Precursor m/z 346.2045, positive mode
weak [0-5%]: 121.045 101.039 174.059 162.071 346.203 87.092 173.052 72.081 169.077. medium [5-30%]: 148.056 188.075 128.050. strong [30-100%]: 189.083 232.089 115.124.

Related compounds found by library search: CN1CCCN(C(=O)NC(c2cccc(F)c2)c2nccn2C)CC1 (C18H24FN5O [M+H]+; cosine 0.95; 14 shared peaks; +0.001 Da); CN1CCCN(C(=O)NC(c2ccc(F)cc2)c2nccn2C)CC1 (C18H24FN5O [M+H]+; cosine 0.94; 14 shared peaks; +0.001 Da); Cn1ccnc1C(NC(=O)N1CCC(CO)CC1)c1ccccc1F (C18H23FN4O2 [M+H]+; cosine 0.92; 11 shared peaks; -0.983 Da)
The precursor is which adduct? [M+H]+
Formulas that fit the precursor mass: C18H24FN5O (+2.1 ppm), C18H27N5S (-4.3 ppm), C12H26F3N5O3 (-4.5 ppm), C15H28FN5OS (-7.6 ppm), C17H32ClN3S (-9.6 ppm); 27 CHNOPSFCl formulas within 10 ppm
Top-ranked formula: C18H24FN5O
Major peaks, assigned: 232.089 C12H11FN3O+, 189.083 C11H10FN2+, 188.075 C11H9FN2+, 115.124 C6H15N2+
2D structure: CN1CCCN(C(=O)NC(c2ccccc2F)c2nccn2C)CC1
Compound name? N-[(2-fluorophenyl)(1-methyl-1H-imidazol-2-yl)methyl]-4-methyl-1,4-diazepane-1-carboxamide
Which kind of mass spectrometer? Bruker timsTOF Pro 2
Energy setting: stepped 20/40/60 eV
CCS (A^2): 175.5
